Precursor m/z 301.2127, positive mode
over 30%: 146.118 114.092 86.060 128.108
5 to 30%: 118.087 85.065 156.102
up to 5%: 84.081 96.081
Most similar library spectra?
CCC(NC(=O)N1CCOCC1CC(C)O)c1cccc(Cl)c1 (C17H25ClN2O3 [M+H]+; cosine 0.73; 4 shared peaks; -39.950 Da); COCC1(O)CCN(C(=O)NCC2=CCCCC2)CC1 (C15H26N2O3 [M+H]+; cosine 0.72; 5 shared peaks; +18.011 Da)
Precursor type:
[M+H]+
Give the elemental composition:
C15H28N2O4
Suggested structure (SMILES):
CC(C)(C)C(=O)NC(C)C(=O)N1CCOCC1CCOC
Library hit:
N-{1-[3-(2-methoxyethyl)morpholin-4-yl]-1-oxopropan-2-yl}-2,2-dimethylpropanamide
Which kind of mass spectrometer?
Bruker timsTOF Pro 2
CE:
40 eV
CCS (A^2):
169.6
